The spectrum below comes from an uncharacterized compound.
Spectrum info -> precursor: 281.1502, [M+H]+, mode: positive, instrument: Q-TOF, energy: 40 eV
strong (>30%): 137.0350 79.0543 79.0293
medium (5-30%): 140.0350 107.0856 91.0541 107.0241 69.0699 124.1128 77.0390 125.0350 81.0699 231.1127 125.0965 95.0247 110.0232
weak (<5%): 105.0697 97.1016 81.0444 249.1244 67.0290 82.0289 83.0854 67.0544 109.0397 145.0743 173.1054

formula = C14H20N2O4
groups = amide, alcohol, methoxy, pyrrolidine
smiles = O(C)Cc1nocc1C(=O)N1CCC(O)C12CCCC2
